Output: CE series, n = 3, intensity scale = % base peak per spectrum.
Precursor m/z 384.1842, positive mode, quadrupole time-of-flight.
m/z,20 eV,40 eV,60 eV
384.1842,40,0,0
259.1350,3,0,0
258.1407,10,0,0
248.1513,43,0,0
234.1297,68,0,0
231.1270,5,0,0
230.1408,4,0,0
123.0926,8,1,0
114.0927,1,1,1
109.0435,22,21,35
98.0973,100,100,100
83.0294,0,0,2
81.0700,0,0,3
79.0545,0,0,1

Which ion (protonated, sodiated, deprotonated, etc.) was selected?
[M+H]+
For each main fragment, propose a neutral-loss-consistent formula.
234.1297 C14H17FNO+, 109.0435 C7H6F+, 98.0973 C6H12N+
Formula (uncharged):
C20H22FN5O2
Structure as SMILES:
Cn1cc(-c2nc(C3CCCCCN3C(=O)Cc3cccc(F)c3)no2)cn1
What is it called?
2-(3-fluorophenyl)-1-{2-[5-(1-methyl-1H-pyrazol-4-yl)-1,2,4-oxadiazol-3-yl]azepan-1-yl}ethan-1-one
